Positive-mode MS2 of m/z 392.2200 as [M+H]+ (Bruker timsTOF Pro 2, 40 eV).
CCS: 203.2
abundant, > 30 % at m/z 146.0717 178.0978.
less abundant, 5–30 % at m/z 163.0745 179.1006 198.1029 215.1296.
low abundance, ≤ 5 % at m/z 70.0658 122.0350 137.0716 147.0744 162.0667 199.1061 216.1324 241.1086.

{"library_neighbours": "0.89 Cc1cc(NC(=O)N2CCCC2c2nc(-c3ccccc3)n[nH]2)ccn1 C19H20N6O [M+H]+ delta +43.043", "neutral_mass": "391.2121", "formula": "C21H25N7O", "smiles": "CC(C)(C)c1ncc(NC(=O)N2CCCC2c2nc(-c3ccccc3)n[nH]2)cn1"}
